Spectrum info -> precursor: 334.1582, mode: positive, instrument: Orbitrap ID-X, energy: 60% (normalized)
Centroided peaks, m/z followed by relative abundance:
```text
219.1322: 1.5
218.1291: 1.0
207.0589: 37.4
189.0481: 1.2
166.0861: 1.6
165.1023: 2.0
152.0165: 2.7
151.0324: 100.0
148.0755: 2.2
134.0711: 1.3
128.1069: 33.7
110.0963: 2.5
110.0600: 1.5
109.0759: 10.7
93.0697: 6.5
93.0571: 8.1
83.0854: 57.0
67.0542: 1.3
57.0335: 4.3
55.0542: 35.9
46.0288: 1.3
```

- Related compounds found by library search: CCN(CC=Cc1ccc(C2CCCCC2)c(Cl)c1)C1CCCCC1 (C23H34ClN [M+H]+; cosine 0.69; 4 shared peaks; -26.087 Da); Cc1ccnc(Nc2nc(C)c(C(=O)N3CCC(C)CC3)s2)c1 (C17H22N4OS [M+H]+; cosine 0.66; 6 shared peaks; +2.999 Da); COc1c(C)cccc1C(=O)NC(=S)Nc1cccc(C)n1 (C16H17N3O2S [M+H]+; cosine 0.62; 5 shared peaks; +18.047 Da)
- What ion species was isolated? [M+H]+
- Neutral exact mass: 333.1511
- Which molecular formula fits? C17H23N3O2S
- Assign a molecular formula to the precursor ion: C17H24N3O2S+
- Identify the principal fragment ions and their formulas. 207.0589 C10H11N2OS+, 151.0324 C7H7N2S+, 128.1069 C7H14NO+, 109.0759 C6H9N2+, 93.0697 C7H9+, 93.0571 C6H7N+, 83.0854 C6H11+, 55.0542 C4H7+
- Proposed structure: c1(NC(=O)CC)cccc(NC(=S)NC(=O)C2CCCCC2)c1
